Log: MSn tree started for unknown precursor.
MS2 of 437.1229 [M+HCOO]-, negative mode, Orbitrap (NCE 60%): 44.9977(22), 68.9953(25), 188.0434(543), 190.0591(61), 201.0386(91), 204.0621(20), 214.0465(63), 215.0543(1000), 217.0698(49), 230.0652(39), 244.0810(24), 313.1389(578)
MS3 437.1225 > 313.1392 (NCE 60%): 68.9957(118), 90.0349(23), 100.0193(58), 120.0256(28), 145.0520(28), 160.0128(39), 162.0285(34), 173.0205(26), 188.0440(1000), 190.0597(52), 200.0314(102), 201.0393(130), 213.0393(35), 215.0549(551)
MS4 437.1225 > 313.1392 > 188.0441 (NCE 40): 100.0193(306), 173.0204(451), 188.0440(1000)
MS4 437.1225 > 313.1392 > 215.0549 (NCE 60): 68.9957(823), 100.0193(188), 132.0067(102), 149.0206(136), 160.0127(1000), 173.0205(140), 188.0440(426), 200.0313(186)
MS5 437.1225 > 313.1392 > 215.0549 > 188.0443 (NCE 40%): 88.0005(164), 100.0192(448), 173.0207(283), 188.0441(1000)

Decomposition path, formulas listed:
C15H20F3N6O4S- -(C2H4O4S)-> C13H16F3N6- -(C5H10N2)-> C8H6F3N4- -(CHN)-> C7H5F3N3-
Formula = C14H19F3N6O2S
Smiles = Cc1c(NCC2CCCN2S(C)(=O)=O)nn2c(C(F)(F)F)nnc2c1C
